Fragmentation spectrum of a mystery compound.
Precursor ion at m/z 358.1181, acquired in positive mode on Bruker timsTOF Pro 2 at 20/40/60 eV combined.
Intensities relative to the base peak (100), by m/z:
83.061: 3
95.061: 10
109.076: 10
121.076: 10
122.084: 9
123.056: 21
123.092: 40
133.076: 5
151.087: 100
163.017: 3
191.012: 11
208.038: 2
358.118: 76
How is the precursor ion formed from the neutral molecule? [M+H]+. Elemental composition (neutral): C16H15F4N3O2. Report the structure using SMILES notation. Cc1c[nH]c(C2(NC(=O)c3cccc(C(F)(F)F)c3F)CCOC2)n1.
